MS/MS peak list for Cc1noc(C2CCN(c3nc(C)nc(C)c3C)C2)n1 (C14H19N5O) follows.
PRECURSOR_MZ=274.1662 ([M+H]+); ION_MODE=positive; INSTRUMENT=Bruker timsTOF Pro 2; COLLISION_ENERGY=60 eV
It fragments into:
m/e Intensity
150.1031 100
109.0764 38
68.0498 23
80.0498 17
83.0240 15
148.0871 15
122.0842 14
95.0608 12
82.0653 12
190.1347 11
121.0764 10
135.0921 10
108.0813 10
93.0577 10
123.0914 8
